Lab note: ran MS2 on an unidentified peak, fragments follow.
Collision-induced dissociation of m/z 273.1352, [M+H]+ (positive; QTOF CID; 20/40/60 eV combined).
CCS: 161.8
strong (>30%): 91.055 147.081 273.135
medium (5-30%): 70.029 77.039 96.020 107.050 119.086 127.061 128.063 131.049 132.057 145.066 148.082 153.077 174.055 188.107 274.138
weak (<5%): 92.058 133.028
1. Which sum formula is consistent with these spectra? C14H16N4O2
2. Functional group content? amide, benzene ring
3. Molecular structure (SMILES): CC(C1Cc2ccccc2O1)N(C)C(=O)c1c[nH]nn1
